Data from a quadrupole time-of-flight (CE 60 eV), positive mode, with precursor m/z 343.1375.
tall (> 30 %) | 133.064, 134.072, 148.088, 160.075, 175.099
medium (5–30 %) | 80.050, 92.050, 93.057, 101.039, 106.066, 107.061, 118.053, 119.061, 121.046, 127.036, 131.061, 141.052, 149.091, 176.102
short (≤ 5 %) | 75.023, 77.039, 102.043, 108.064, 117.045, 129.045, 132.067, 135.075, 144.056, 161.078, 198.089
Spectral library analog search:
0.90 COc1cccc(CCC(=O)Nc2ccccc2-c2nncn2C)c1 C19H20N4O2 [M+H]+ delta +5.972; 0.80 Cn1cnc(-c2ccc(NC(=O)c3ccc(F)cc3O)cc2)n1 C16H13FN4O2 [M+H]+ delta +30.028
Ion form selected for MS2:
[M+H]+
Candidate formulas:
C13H28ClN2O2PS (+1.3 ppm), C18H16F2N4O (+2.9 ppm), C13H16F6N4 (+6.7 ppm), C14H27FO4S2 (-9.5 ppm); 66 CHNOPSFCl formulas within 10 ppm
Which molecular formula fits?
C18H16F2N4O
Diagnostic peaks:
77.039 = phenyl
Identify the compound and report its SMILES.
Cn1cnnc1-c1ccccc1NC(=O)CCc1cc(F)ccc1F
